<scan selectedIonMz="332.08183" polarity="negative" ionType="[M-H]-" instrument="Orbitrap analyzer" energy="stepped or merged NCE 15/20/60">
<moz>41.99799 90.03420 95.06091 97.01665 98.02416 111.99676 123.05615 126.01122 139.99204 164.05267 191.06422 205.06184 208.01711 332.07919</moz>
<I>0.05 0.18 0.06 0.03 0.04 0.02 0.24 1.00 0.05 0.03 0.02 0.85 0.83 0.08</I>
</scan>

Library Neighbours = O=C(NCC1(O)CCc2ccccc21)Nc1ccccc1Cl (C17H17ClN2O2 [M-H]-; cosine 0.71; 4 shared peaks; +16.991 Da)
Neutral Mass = 333.0880
Formula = C16H16ClN3O3
Groups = amide, benzene ring, furan, aryl chloride
Smiles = CC(=NNC(=O)CCC(=O)Nc1ccccc1Cl)c1ccco1
